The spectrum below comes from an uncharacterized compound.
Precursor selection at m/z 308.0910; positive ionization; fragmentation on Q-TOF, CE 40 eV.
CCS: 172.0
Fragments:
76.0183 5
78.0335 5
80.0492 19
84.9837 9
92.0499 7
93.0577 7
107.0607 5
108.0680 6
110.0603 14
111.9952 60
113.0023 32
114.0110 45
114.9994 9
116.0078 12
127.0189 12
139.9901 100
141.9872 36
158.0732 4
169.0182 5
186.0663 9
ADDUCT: [M+H]+
FORMULA: C13H14ClN5O2
GROUPS: amide, methoxy, pyridine, pyrrolidine, aryl chloride
SMILES: n1n[nH]cc1C1CN(C(=O)c2ccncc2Cl)CC1OC
